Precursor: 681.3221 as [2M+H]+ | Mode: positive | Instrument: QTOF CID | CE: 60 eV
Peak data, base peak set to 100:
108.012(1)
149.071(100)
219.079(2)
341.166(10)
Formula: C15H24N4O3S
Fragments: 149.071 C8H9N2O+
Smiles: CS(=O)(=O)NCC1CCN(C(=O)c2cnn3c2CCCC3)CC1
Name: N-[(1-{4H,5H,6H,7H-pyrazolo[1,5-a]pyridine-3-carbonyl}piperidin-4-yl)methyl]methanesulfonamide
